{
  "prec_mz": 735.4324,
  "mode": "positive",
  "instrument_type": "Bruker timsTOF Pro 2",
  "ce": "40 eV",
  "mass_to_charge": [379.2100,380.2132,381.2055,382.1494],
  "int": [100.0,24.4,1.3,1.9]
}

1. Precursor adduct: [2M+Na]+
2. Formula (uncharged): C20H28N4O2
3. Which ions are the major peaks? 379.2100 C20H28N4NaO2+
4. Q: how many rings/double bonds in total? 9
